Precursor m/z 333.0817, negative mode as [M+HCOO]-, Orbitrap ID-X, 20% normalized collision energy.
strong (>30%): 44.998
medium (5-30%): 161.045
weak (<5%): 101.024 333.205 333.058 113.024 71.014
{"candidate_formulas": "C12H15F2N2O2P (-1.5 ppm), C12H16O8 (-3.5 ppm), C8H21ClN4OS2 (-3.6 ppm); 23 CHNOPSFCl formulas within 5 ppm", "formula": "C12H16O8", "precursor_ion": "C13H17O10-", "fragments": "161.045 C6H9O5-, 101.024 C4H5O3-, 44.998 CHO2-", "smiles": "Cc1occc(=O)c1OC1OC(CO)C(O)C(O)C1O", "name": "Dianthoside"}
